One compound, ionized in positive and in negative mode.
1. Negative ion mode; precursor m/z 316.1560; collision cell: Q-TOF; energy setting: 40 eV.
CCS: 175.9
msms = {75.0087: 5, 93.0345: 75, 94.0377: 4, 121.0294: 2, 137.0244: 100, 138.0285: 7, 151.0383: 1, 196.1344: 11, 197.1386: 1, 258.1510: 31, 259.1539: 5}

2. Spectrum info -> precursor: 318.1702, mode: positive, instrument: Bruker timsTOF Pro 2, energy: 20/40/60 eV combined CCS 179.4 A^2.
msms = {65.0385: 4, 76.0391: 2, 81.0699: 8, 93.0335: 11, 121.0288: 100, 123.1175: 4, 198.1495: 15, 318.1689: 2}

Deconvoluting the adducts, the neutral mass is 317.1633 from 316.1560 as [M-H]-, 317.1629 from 318.1702 as [M+H]+.
Formula: C18H23NO4
Fragments: from the [M+H]+ precursor, 198.1495 C11H20NO2+; 123.1175 C9H15+; 121.0288 C7H5O2+; 93.0335 C6H5O+; 81.0699 C6H9+
Smiles: CC(NC(=O)COC(=O)c1ccccc1O)C1CC2CCC1C2
Name: [(1-{bicyclo[2.2.1]heptan-2-yl}ethyl)carbamoyl]methyl 2-hydroxybenzoate
